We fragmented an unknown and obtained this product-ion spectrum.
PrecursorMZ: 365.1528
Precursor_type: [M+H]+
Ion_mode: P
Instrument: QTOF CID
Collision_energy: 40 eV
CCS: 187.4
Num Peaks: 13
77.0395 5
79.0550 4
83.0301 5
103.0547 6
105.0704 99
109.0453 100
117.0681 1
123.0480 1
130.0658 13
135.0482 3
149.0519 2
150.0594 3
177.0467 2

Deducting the [M+H]+ adduct from the precursor gives 365.1528 - 1.0073 = 364.1455 Da.
Formula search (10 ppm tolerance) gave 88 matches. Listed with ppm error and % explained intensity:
C16H18F2N6O2 -1.1 ppm, 99%
C11H19ClF2N10 +1.2 ppm, 99%
C19H17FN6O +2.0 ppm, 99%
C16H18F2N6O2 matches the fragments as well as C19H17FN6O; still, the formula is C19H17FN6O (+2.0 ppm, RDBE 14).
Major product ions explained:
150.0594 C8H7FN2+, loss of C11H11N4O
109.0453 C7H6F+, loss of C12H12N6O; fluorobenzyl
105.0704 C8H9+, loss of C11H9FN6O
103.0547 C8H7+, loss of C11H11FN6O
Fragment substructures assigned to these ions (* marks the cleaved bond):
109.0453 *Cc1cccc(F)c1
105.0704 *Cc1ccc(C)cc1
103.0547 *Cc1ccc(C)cc1
Record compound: 2-({3-[(3-fluorophenyl)methyl]-1,2,4-oxadiazol-5-yl}methyl)-5-[(4-methylphenyl)methyl]-2H-1,2,3,4-tetrazole [C19H17FN6O] Cc1ccc(Cc2nnn(Cc3nc(Cc4cccc(F)c4)no3)n2)cc1
